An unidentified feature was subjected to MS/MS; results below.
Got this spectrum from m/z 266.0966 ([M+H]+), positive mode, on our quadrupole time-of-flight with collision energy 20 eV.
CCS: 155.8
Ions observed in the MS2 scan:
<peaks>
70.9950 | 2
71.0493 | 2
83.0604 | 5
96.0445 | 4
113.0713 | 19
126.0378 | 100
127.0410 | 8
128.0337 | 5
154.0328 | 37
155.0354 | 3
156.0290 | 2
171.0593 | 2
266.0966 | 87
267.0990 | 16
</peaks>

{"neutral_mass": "265.0885", "precursor_ion": "C12H16N3O2S+", "fragments": "126.0378 C6H8NS+, 113.0713 C5H9N2O+, 83.0604 C4H7N2+", "formula": "C12H15N3O2S", "name": "5-[(2-ethyl-1,3-thiazol-4-yl)methyl]-3-(oxolan-3-yl)-1,2,4-oxadiazole", "smiles": "CCc1nc(Cc2nc(C3CCOC3)no2)cs1"}
